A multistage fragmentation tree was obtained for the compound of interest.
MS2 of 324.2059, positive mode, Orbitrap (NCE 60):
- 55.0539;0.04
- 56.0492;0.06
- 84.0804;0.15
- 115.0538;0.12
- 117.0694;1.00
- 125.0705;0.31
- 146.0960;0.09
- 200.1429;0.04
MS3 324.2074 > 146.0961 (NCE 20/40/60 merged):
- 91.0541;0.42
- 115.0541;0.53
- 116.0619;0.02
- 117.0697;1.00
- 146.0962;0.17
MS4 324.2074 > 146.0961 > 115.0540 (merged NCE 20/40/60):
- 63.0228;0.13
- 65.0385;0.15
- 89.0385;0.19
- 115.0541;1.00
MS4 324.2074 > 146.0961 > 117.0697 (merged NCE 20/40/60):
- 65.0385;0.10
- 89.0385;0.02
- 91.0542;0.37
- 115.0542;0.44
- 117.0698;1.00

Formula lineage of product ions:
C20H26N3O+ -(C10H14N2O)-> C10H12N+ -(CH5N)-> C9H7+
C20H26N3O+ -(C10H14N2O)-> C10H12N+ -(CH3N)-> C9H9+
1. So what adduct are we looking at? [M+H]+
2. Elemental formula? C20H25N3O
3. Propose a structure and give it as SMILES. CCc1cnc(OC2CCN(C3Cc4ccccc4C3)CC2)nc1
